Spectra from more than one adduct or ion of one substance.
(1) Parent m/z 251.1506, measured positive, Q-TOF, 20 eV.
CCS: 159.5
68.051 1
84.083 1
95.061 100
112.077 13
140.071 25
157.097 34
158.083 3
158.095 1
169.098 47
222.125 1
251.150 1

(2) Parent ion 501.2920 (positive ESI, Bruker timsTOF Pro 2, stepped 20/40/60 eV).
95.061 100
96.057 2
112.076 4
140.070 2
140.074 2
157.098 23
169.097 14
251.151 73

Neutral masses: 250.1433 from 251.1506 as [M+H]+; 250.1424 from 501.2920 as [2M+H]+.
Question: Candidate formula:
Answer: C12H18N4O2
Question: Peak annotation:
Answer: from the [M+H]+ precursor, 169.098 C8H13N2O2+, 157.097 C7H13N2O2+, 140.071 C7H10NO2+, 112.077 C6H10NO+, 95.061 C5H7N2+
Question: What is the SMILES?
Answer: Cc1n[nH]cc1CNC(=O)C1(C)CCCNC1=O
